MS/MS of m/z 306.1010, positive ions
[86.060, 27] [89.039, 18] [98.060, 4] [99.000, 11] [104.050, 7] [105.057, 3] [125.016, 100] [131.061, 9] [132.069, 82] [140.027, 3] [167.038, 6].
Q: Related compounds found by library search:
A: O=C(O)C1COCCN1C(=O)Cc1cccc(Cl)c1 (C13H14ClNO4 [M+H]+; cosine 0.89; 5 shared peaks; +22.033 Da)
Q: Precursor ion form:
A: [M+H]+
Q: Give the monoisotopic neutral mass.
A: 305.0931
Q: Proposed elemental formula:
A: C15H16ClN3O2
Q: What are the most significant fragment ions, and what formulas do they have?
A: 132.069 C8H8N2+, 131.061 C8H7N2+, 125.016 C7H6Cl+, 89.039 C7H5+, 86.060 C4H8NO+
Q: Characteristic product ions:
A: 125.016 = chlorobenzyl
Q: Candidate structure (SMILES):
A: O=C1CCCN1CCc1nc(Cc2cccc(Cl)c2)no1
Q: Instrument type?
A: Bruker timsTOF Pro 2
Q: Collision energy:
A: 60 eV
Q: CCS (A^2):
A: 166.5
